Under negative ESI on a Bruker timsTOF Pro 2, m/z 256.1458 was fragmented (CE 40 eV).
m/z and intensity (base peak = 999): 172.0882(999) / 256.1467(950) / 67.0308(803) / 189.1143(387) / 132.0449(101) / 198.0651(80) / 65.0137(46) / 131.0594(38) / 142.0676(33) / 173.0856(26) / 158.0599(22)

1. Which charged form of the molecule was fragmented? [M-H]-
2. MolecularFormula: C15H19N3O
3. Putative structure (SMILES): CC(C)(C)C(=O)Nc1cccc(Cn2cccn2)c1
